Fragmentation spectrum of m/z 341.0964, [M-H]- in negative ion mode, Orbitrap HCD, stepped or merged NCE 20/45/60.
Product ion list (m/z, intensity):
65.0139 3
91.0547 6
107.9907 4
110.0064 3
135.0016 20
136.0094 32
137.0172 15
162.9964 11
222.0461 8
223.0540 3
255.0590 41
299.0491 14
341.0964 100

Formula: C18H18N2O3S
Smiles: Cc1c(C(=O)OC(C)C)sc(NC(=O)Cc2ccccc2)c1C#N
